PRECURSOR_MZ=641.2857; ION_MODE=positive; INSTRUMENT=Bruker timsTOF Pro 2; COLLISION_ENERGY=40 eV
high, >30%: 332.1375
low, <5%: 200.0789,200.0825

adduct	[2M+Na]+
formula	C18H19N3O2
fragments	332.1375 C18H19N3NaO2+
rdbe	11
smiles	Cc1ccc(CC(=O)Nc2ncccc2OCCCC#N)cc1
